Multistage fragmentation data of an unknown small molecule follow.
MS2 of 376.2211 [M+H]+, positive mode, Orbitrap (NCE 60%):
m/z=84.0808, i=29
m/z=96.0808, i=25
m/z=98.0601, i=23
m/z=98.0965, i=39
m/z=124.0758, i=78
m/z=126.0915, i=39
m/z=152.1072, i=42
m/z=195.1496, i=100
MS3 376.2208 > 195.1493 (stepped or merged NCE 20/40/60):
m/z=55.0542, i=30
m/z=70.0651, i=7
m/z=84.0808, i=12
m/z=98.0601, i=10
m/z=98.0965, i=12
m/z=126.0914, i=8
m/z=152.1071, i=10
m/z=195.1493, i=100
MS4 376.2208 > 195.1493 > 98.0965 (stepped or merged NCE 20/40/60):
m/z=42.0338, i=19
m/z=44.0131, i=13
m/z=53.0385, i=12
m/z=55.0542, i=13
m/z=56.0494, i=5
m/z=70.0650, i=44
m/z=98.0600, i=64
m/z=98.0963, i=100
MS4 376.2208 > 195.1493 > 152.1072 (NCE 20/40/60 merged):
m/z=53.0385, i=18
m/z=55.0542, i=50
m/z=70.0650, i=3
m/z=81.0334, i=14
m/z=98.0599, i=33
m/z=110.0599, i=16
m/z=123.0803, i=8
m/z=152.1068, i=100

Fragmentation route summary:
C18H29F3N3O2+ -(C7H10F3NO)-> C11H19N2O+ -(C5H7NO)-> C6H12N+
C18H29F3N3O2+ -(C7H10F3NO)-> C11H19N2O+ -(C2H5N)-> C9H14NO+
Q: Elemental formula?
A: C18H28F3N3O2
Q: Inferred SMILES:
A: C1CC1CNC(=O)C1CCCN(CC(=O)N2CCCC(C(F)(F)F)C2)C1
